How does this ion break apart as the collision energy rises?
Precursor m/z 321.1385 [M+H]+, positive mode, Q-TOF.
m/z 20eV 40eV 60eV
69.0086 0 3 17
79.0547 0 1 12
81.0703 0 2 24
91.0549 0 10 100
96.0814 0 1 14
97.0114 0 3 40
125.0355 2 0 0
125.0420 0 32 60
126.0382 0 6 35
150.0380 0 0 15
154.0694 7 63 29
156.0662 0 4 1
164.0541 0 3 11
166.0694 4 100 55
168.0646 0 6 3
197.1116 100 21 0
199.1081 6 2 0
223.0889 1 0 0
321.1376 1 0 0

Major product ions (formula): 197.1116 C10H17N2S+, 166.0694 C9H12NS+, 164.0541 C9H10NS+, 154.0694 C8H12NS+, 150.0380 C8H8NS+, 126.0382 C6H8NS+, 125.0420 C7H9S+, 97.0114 C5H5S+
Provide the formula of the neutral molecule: C15H20N4O2S
Output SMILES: n1occ(C)c1NC(=O)N(C)CC1CCCc2sc(C)nc21
Putative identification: 3-methyl-1-(4-methyl-1,2-oxazol-3-yl)-3-[(2-methyl-4,5,6,7-tetrahydro-1,3-benzothiazol-4-yl)methyl]urea
